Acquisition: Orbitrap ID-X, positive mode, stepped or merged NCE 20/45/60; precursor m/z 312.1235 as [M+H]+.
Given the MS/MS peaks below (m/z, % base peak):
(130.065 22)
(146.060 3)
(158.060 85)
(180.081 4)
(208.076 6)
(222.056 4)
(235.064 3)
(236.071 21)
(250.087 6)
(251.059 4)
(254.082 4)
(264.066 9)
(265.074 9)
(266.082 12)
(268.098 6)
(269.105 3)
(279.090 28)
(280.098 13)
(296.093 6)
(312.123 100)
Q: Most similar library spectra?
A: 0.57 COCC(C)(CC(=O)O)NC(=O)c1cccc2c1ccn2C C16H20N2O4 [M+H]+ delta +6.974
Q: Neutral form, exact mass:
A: 311.1158
Q: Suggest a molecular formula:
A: C18H17NO4
Q: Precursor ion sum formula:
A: C18H18NO4+
Q: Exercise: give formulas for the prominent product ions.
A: 279.090 C17H13NO3+, 236.071 C15H10NO2+, 158.060 C10H8NO+
Q: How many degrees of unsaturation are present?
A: 11
Q: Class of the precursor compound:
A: Indoles and derivatives / Indolines
Q: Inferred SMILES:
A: COc1cc(OC)c(C=C2C(=O)Nc3ccccc32)c(OC)c1
